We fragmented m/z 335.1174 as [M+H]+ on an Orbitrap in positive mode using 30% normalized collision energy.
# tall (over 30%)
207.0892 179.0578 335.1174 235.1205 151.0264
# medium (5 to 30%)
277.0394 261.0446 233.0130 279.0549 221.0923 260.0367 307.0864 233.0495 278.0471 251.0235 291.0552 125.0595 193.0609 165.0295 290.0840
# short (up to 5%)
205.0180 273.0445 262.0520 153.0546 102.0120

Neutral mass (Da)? 334.1100. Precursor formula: C15H19N4O3S+. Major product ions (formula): 307.0864 C13H15N4O3S+; 291.0552 C12H11N4O3S+; 279.0549 C11H11N4O3S+; 278.0471 C11H10N4O3S+; 277.0394 C11H9N4O3S+; 273.0445 C12H9N4O2S+; 261.0446 C11H9N4O2S+; 233.0495 C10H9N4OS+. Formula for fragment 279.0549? C11H11N4O3S+. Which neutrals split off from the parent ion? C2H4 (ethylene) to 307.0864. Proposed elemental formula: C15H18N4O3S. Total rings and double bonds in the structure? 9. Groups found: benzene ring. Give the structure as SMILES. c1c(-c2nn3cnnc3s2)cc(OCC)c(OCC)c1OCC.
